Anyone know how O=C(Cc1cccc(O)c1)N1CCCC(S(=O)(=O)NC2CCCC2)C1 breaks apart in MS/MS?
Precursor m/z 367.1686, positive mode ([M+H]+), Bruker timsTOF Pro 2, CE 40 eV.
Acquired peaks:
       m/z  Rel. Int.
=====================
   77.0395         30
   84.0813        999
   86.0969         49
  107.0498        660
  148.0431         59
  165.0699        169
  218.1179        147
  233.1321         77
